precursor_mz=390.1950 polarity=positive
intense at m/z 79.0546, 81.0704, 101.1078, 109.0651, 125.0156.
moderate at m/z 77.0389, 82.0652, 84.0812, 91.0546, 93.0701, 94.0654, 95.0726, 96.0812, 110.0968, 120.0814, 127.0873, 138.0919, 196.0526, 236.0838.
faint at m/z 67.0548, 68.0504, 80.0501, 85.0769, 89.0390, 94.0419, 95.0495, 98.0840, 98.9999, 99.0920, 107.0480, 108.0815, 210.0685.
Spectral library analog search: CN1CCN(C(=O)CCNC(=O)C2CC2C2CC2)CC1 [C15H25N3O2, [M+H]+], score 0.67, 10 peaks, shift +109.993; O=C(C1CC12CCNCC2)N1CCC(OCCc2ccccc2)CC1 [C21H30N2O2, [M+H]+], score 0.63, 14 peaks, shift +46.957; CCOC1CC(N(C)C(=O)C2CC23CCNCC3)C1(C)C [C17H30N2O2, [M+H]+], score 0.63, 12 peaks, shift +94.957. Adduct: [M+H]+. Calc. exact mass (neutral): 389.1870. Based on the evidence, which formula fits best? C21H28ClN3O2. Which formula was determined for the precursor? C21H29ClN3O2+. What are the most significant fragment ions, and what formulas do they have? 125.0156 C7H6Cl+, 101.1078 C5H13N2+, 81.0704 C6H9+. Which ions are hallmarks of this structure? 125.0156 = chlorobenzyl, 91.0546 = benzyl/tropylium, 84.0812 = tetrahydropyridinium (piperidine type), 77.0389 = phenyl. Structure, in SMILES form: CC1CN(C(=O)C2CC23CCNCC3)CCN1C(=O)Cc1cccc(Cl)c1. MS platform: Bruker timsTOF Pro 2. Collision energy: 60 eV. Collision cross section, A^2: 185.6.
